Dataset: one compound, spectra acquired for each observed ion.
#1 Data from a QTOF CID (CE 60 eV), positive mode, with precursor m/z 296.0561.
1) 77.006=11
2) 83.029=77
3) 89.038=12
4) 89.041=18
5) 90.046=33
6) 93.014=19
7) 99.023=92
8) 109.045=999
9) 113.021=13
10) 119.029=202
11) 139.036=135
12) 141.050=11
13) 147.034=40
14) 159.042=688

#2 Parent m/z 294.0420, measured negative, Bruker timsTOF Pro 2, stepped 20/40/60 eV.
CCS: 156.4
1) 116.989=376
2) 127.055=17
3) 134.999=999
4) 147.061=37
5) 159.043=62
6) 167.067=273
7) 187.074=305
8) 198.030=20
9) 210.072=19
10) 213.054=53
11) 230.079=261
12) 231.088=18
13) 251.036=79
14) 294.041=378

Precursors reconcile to 295.0488 from 296.0561 as [M+H]+; 295.0493 from 294.0420 as [M-H]-.
Q: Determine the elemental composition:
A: C11H12F3NO3S
Q: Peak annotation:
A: from the [M+H]+ precursor, 159.042 C8H6F3+, 139.036 C8H5F2+, 119.029 C8H4F+, 109.045 C7H6F+, 90.046 C7H6+
Q: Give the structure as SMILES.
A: CC(C(N)=O)S(=O)(=O)Cc1cccc(C(F)(F)F)c1
